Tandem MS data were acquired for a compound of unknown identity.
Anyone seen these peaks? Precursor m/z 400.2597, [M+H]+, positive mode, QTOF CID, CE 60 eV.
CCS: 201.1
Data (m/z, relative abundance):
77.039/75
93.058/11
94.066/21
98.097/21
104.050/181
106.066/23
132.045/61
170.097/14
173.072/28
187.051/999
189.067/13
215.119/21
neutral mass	399.2522
precursor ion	C23H34N3O3+
fragments	187.051 C10H7N2O2+, 104.050 C7H6N+, 77.039 C6H5+
diagnostic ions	77.039 = phenyl
formula	C23H33N3O3
rdbe	9
groups	amide; benzene ring; pyrazole
smiles	C(=O)(c1nn(-c2ccccc2)cc1OCC(C)C)N1CCCC(OCCC)CC1
